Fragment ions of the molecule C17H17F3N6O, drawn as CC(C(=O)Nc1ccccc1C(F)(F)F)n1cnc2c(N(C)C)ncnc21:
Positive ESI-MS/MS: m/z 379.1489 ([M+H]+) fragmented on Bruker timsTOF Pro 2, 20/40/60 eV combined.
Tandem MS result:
small (0-5%): m/z 120.043 [C7H6NO+], 127.036 [C7H5F2+], 149.070, 162.078 [C7H8N5+], 168.026 [C8H4F2NO+], 188.069 [C9H9F3N+], 190.109 [C9H12N5+]
medium (5-30%): m/z 121.051 [C5H5N4+], 168.063
large (30-100%): m/z 164.094, 379.150 [C17H18F3N6O+]
